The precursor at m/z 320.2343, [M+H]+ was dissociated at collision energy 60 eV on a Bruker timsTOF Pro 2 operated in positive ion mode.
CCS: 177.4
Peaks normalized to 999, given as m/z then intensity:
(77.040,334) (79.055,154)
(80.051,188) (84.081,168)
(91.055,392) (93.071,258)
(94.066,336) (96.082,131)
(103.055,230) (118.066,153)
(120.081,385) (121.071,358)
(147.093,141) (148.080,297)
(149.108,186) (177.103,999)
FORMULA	C18H29N3O2
SMILES	COC1CC(CN2CCCC2)N(Cc2noc3c2CCCC3)C1
